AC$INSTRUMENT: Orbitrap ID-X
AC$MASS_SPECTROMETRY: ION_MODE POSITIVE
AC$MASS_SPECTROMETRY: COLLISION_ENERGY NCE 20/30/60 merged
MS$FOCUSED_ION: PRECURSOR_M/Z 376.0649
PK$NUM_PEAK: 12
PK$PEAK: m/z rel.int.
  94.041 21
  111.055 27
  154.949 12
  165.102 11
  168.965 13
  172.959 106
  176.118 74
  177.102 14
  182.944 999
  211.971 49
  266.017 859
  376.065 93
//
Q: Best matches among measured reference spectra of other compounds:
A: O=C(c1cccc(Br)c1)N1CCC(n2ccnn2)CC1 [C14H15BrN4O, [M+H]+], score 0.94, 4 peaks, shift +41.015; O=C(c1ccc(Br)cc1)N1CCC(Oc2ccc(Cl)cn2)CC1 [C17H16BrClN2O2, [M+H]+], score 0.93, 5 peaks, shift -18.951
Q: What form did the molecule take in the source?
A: [M+H]+
Q: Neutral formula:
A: C17H18BrN3O2
Q: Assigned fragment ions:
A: 266.017 C12H13BrNO+; 211.971 C8H7BrNO+; 182.944 C7H4BrO+; 176.118 C10H14N3+
Q: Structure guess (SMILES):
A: C1CC(COc2ccc(C)nn2)CN1C(=O)c1cccc(Br)c1
Q: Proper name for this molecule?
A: 3-{[1-(3-bromobenzoyl)pyrrolidin-3-yl]methoxy}-6-methylpyridazine
